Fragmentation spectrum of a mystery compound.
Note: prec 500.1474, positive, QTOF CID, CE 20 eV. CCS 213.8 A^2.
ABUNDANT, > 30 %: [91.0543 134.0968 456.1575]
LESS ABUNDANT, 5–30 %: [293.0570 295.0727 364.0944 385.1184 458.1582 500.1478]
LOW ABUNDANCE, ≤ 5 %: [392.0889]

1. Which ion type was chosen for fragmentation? [M+H]+
2. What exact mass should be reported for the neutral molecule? 499.1389
3. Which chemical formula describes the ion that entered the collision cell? C22H25F3N3O5S+
4. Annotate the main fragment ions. 456.1575 C21H25F3N3O3S+, 392.0889 C15H17F3N3O4S+, 134.0968 C9H12N+, 91.0543 C7H7+
5. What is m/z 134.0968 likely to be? C9H12N+
6. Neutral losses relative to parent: CO2 (carbon dioxide) to 456.1575
7. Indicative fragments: 91.0543 = benzyl/tropylium
8. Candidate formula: C22H24F3N3O5S
9. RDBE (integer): 11
10. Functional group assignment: amide; sulfonamide; carbamate; benzene ring; piperazine; trifluoromethyl
11. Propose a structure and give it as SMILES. CC(NC(=O)OCc1ccccc1)C(=O)N1CCN(S(=O)(=O)c2cccc(C(F)(F)F)c2)CC1
